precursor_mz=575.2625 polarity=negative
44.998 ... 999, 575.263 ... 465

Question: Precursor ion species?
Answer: [M+HCOO]-
Question: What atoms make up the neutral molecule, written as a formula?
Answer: C30H30N10
Question: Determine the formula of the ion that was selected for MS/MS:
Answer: C31H31N10O2-
Question: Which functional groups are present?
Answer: tertiary amine; benzene ring
Question: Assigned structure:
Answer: c1ccc(Cn2cc(CN(Cc3cn(Cc4ccccc4)nn3)Cc3cn(Cc4ccccc4)nn3)nn2)cc1
Question: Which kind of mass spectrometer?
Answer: Orbitrap ID-X
Question: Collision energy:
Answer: 15% (normalized)
